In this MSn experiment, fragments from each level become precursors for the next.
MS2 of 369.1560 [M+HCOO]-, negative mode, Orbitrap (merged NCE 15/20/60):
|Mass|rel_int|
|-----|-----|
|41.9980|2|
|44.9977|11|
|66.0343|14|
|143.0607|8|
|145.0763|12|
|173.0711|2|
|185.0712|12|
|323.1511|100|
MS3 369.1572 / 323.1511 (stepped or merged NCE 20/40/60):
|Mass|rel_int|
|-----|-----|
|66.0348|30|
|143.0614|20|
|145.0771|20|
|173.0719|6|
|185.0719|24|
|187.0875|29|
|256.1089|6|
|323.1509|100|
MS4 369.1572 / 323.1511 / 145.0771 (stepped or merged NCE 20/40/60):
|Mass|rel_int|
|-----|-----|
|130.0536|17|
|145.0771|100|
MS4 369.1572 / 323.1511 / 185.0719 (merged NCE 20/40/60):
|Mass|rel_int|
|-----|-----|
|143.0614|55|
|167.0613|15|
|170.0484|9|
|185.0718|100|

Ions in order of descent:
C19H21N4O4-, minus CH2O2 gives C18H19N4O2-, minus C9H10N2O2 gives C9H9N2-
C19H21N4O4-, minus CH2O2 gives C18H19N4O2-, minus C7H10N2O gives C11H9N2O-
formula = C18H20N4O2
smiles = CC(=O)Nc1cccc2c1ccn2CC(=O)NCCn1cccc1
